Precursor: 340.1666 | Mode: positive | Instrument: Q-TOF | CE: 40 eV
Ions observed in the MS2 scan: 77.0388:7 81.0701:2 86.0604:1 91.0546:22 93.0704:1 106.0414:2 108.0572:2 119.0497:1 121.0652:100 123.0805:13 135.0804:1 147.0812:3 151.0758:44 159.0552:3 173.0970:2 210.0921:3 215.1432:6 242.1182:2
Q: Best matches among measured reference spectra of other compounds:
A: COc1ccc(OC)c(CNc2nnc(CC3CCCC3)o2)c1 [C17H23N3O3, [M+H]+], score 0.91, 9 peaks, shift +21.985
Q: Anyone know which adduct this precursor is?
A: [M+H]+
Q: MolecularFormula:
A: C19H21N3O3
Q: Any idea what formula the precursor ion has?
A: C19H22N3O3+
Q: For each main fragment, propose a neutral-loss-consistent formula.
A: 151.0758 C9H11O2+, 123.0805 C8H11O+, 121.0652 C8H9O+, 91.0546 C7H7+, 77.0388 C6H5+
Q: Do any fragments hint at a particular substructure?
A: 91.0546 = benzyl/tropylium; 77.0388 = phenyl
Q: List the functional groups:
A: amide; methoxy; benzene ring; pyridine; imidazole
Q: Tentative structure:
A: COc1ccc(OC)c(CN(C)C(=O)c2nc(C)n3ccccc23)c1
